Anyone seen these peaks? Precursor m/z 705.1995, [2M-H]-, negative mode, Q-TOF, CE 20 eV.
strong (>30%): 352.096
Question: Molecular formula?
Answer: C17H20ClNO5
